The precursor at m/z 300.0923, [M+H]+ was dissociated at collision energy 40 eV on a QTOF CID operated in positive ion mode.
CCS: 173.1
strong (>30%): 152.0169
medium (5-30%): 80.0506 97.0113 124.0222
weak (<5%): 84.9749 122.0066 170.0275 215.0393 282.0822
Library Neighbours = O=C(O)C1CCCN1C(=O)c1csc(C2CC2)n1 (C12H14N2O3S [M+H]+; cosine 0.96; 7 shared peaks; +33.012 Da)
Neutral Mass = 299.0841
Candidate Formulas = C14H13N5OS (+3.2 ppm), C10H21NO5S2 (-3.6 ppm), C12H15FN3O3P (+5.1 ppm), C11H11F2N5O3 (+6.8 ppm), C11H17N5OS2 (-8.1 ppm); 39 CHNOPSFCl formulas within 10 ppm
Formula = C14H13N5OS
Fragments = 152.0169 C7H6NOS+, 124.0222 C6H6NS+
Smiles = N#Cc1c(C2CC2)n[nH]c1NC(=O)c1csc(C2CC2)n1
